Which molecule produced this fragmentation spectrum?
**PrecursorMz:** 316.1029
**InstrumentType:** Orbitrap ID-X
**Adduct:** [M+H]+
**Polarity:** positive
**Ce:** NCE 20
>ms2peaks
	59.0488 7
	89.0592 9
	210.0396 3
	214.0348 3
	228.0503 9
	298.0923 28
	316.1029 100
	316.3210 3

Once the [M+H]+ adduct is accounted for, M = 316.1029 - 1.0073 = 315.0956 Da.
Formula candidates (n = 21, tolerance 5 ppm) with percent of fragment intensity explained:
C9H13F4N5O3 +0.5 ppm, 85%
C13H17NO8 +0.7 ppm, 85%
C8H22N5O2PS2 +1.2 ppm, 80%
C11H19F2NO5S +1.3 ppm, 85%
Fragment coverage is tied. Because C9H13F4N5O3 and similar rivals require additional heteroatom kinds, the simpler C13H17NO8 is chosen (+0.7 ppm; RDBE 6).
Assigned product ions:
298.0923 C13H16NO7+, loss of water (H2O)
228.0503 C9H10NO6+, loss of C4H8O2
214.0348 C8H8NO6+, loss of C5H10O2
89.0592 C4H9O2+, loss of C9H9NO6
59.0488 C3H7O+, loss of C10H11NO7
Annotated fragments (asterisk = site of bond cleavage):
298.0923 *C(=O)c1cn(CC(OC)OC)c(C(=O)OC)c(OC)c1=O
228.0503 *n1cc(C(=O)O)c(=O)c(OC)c1C(=O)OC
89.0592 *CC(OC)OC
Formula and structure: C13H17NO8; COC(=O)c1c(OC)c(=O)c(C(=O)O)cn1CC(OC)OC
